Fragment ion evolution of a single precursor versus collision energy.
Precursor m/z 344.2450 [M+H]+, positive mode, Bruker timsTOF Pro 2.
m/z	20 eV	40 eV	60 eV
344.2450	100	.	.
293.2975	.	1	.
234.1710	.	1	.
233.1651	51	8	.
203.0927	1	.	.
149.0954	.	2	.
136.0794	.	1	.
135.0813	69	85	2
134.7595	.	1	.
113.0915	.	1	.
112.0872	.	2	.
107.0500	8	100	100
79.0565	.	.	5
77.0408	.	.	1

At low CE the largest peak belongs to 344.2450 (C19H30N5O+); by high CE, 107.0500 (C7H7O+) is largest.
Fragments	233.1651 C14H21N2O+; 135.0813 C9H11O+; 107.0500 C7H7O+
Formula	C19H29N5O
Smiles	CCOc1ccc(CN2CCN(Cc3nnc(CC)n3C)CC2)cc1
